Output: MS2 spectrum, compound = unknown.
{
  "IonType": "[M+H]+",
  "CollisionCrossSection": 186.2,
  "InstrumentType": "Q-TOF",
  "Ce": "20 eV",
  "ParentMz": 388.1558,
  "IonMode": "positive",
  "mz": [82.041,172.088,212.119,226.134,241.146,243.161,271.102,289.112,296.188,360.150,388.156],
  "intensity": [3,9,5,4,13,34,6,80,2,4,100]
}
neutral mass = 387.1477
precursor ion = C17H22N7O2S+
fragments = 289.112 C14H17N4OS+, 243.161 C14H19N4+, 241.146 C14H17N4+
formula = C17H21N7O2S
rdbe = 11
groups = sulfonamide; pyridine; pyrazole
smiles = Cn1nncc1S(=O)(=O)N1Cc2cnn(-c3ccccn3)c2CC(C)(C)C1
